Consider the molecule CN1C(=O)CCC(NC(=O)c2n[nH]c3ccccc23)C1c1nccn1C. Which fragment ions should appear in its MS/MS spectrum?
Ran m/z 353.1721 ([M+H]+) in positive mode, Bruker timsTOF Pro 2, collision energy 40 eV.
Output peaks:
strong (>30%): 145.0404 178.0981 192.1138
medium (5-30%): 83.0607 95.0611 96.0689 109.0764 127.0873 150.1037 161.0715 164.1192 240.0768 294.1340 322.1315
